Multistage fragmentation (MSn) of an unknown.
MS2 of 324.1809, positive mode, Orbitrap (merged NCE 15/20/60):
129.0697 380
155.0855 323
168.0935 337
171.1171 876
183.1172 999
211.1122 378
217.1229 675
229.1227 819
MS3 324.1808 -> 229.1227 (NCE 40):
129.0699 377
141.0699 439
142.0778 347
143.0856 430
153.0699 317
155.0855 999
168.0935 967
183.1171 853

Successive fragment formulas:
C17H26NO5+ -(C2H9NO3)-> C15H17O2+
- Adduct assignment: [M+NH4]+
- Deduce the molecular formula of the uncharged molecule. C17H22O5
- Translate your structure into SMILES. C=C1C(=O)OC2C=C(COC(C)=O)CCC=C(CO)CCC12
- Assigned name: Perymeniolide
